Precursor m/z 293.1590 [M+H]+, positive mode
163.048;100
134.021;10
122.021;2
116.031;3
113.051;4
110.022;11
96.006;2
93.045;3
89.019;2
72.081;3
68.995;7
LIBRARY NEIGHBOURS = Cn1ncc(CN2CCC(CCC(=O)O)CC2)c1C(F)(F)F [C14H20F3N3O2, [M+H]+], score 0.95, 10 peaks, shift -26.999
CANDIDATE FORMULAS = C14H23ClF2N2 (-0.2 ppm), C12H19F3N4O (+2.1 ppm), C10H24N6S2 (+4.6 ppm), C9H20N6O5 (+7.6 ppm); 16 CHNOPSFCl formulas within 10 ppm
FORMULA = C12H19F3N4O
GROUPS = amide; primary amine; pyrazole; trifluoromethyl
SMILES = CCCC(N)C(=O)N(C)Cc1cn(C)nc1C(F)(F)F
NAME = 2-amino-N-methyl-N-{[1-methyl-3-(trifluoromethyl)-1H-pyrazol-4-yl]methyl}pentanamide
INSTRUMENT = Bruker timsTOF Pro 2
COLLISION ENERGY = 60 eV
CCS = 163.9
